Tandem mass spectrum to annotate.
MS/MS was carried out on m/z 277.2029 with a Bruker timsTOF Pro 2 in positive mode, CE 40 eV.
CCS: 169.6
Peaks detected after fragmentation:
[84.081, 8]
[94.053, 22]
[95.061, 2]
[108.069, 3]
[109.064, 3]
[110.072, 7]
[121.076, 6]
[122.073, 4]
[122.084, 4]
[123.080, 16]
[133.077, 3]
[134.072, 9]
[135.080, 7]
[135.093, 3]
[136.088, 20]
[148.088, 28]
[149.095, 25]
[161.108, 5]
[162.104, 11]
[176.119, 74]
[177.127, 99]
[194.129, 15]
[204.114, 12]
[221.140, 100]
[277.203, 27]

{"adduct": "[M+H]+", "formula": "C15H24N4O", "smiles": "Cc1nccc(N2CCCCC2C(=O)NC(C)(C)C)n1"}
